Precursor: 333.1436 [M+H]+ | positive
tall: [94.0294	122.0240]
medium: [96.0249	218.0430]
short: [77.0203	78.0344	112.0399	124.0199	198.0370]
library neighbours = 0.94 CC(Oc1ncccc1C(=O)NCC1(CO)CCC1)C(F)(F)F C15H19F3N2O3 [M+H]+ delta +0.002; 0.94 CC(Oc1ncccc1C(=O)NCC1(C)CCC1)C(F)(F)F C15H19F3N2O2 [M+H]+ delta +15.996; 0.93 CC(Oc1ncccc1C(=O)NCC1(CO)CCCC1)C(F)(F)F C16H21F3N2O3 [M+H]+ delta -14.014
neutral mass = 332.1348
candidate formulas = C15H19F3N2O3 (+4.7 ppm), C18H16N6O (-6.7 ppm), C8H25ClN8S2 (+9.4 ppm); 61 CHNOPSFCl formulas within 10 ppm
formula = C15H19F3N2O3
fragments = 218.0430 C9H7F3NO2+, 122.0240 C6H4NO2+, 78.0344 C5H4N+
smiles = FC(F)(F)C(C)Oc1ncccc1C(=O)NCC1(OC)CCC1
instrument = Bruker timsTOF Pro 2
collision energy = 60 eV
